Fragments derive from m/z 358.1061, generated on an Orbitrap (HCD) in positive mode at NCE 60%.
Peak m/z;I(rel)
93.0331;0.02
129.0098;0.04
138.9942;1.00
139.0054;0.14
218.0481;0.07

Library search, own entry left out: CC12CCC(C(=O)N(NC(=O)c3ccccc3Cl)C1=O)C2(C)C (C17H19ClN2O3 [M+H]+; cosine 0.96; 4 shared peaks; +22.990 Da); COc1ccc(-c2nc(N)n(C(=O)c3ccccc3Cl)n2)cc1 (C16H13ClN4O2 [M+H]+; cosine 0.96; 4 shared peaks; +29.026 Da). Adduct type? [M+H]+. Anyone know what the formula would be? C17H16ClN5O2. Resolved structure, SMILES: c1(C(=O)Nc2cc(C)nn2-c2nc(=O)c(C)c(C)[nH]2)ccccc1Cl.
